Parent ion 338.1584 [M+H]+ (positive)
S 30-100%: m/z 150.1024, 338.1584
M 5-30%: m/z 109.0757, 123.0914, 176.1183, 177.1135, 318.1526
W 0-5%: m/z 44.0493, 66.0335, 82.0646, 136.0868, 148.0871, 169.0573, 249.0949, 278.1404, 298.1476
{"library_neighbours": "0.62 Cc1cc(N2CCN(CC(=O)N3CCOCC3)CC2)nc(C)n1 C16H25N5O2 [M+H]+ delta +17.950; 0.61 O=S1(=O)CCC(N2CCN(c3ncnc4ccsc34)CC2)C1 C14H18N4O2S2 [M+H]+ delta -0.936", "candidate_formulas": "C16H18F3N5 (-0.9 ppm), C11H24FN7S2 (-2.2 ppm), C15H25F2NO3S (-3.6 ppm), C13H24F5NOS (+3.7 ppm), C11H21F2N7OS (+4.4 ppm); 17 CHNOPSFCl formulas within 5 ppm", "formula": "C16H18F3N5", "fragments": "318.1526 C16H18F2N5+; 177.1135 C9H13N4+; 150.1024 C8H12N3+", "smiles": "C1CN(c2ncnc(C)c2C)CCN1c1ccc(C(F)(F)F)nc1", "instrument": "Orbitrap ID-X", "collision_energy": "merged NCE 20/45/60"}
